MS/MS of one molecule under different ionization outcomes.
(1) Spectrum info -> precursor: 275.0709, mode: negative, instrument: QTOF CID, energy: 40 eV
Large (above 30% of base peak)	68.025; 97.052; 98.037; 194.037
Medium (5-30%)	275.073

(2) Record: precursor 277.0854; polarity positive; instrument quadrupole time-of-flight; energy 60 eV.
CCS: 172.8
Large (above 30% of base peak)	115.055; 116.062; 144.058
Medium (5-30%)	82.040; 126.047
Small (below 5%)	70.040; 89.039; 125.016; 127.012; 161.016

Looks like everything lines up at 276.0782 from 275.0709 as [M-H]-, 276.0781 from 277.0854 as [M+H]+ neutral.
{"formula": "C13H13ClN4O", "fragments": "from the [M+H]+ precursor, 126.047 C10H6+; 125.016 C7H6Cl+; 116.062 C9H8+; 115.055 C9H7+; 82.040 C3H4N3+", "smiles": "c1cc(C2CC2C(=O)NCc2nnc[nH]2)ccc1Cl"}
